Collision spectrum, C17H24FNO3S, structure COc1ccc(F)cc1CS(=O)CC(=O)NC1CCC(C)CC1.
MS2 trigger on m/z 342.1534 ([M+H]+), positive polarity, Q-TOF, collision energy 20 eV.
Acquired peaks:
109.0453:44[C7H6F+] 139.0559:1000[C8H8FO+] 246.0440:58 342.1539:22[C17H25FNO3S+]
Ion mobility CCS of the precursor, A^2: 178.7
